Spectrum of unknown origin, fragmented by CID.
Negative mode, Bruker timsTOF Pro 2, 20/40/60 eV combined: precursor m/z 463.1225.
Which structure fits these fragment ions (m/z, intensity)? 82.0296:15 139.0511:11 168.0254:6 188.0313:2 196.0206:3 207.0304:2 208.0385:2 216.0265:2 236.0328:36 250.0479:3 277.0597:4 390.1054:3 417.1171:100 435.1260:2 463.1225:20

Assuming [M+HCOO]-, subtracting the adduct gives 463.1225 - 44.9982 = 418.1243 Da for the neutral.
Formula: C20H17F3N4O3, -2.3 ppm, RDBE 13 (one of 218 candidates at 10 ppm).
Subformula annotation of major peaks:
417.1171 C20H16F3N4O3-, loss of formic acid from the adduct (CH2O2)
390.1054 C19H15F3N3O3-, loss of C2H3NO2
277.0597 C14H8F3N2O-, loss of C7H10N2O4
139.0511 C6H7N2O2-, loss of C15H11F3N2O3
82.0296 C4H4NO-, loss of C17H14F3N3O4
Putative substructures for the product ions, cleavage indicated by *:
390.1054 *C(=O)CC1CN(C(=O)c2cc(-c3cccc(C(F)(F)F)c3)nc3onc(*)c23)C1
277.0597 *c1cc(-c2cccc(C(F)(F)F)c2)nc2onc(C)c12
139.0511 *C(=O)N1CC(CC(N)=O)C1
82.0296 *C(=O)N1CC(*)C1
Structure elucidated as Cc1noc2nc(-c3cccc(C(F)(F)F)c3)cc(C(=O)N3CC(CC(N)=O)C3)c12; its formula is C20H17F3N4O3.
